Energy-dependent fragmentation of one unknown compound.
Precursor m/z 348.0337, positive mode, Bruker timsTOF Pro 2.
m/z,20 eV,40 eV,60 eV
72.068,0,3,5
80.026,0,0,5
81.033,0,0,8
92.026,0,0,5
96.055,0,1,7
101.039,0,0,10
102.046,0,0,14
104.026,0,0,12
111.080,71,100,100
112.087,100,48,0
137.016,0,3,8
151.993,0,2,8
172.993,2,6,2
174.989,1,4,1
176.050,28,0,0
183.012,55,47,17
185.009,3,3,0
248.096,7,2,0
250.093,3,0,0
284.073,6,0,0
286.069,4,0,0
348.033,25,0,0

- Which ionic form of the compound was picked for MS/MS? [M+H]+
- Interpreted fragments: 112.087 C5H10N3+, 102.046 C8H6+, 101.039 C8H5+
- Molecular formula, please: C13H15Cl2N3O2S
- SMILES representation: Cc1nnc(CS(=O)(=O)C(C)c2ccc(Cl)c(Cl)c2)n1C
- Which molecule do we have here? 3-{[1-(3,4-dichlorophenyl)ethanesulfonyl]methyl}-4,5-dimethyl-4H-1,2,4-triazole
